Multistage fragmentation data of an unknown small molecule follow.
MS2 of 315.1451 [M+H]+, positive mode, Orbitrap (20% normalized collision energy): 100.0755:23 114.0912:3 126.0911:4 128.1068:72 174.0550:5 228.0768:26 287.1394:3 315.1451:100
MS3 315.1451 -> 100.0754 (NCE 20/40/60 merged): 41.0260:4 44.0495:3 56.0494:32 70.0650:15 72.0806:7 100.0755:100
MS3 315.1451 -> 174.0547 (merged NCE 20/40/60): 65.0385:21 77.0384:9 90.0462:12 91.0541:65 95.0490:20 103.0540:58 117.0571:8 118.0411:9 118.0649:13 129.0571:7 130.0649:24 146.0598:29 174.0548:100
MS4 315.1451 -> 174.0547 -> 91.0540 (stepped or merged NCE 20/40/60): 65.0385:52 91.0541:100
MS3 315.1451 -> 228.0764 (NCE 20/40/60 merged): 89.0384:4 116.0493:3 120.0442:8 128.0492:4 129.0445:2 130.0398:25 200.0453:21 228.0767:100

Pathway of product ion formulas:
C16H19N4O3+ -(C11H9N3O2)-> C5H10NO+
C16H19N4O3+ -(C4H9NO)-> C12H10N3O2+
Q: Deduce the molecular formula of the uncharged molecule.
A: C16H18N4O3
Q: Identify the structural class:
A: Phenylpropanoids and polyketides > Coumarins and derivatives
Q: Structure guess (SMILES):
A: C(CN1CCOCC1)Cn1nnc2c(=O)oc3ccccc3c21
Q: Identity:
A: 1-[3-(4-morpholinyl)propyl]chromeno[3,4-d][1,2,3]triazol-4(1H)-one
